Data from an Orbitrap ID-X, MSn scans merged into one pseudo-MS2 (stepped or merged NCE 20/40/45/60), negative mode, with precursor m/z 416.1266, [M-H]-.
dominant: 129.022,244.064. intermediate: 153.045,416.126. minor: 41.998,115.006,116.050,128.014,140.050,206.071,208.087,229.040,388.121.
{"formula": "C23H20ClN5O", "smiles": "Cc1nn(Cc2cccc(C(=O)NN=Cc3cccc4cccnc34)c2)c(C)c1Cl"}
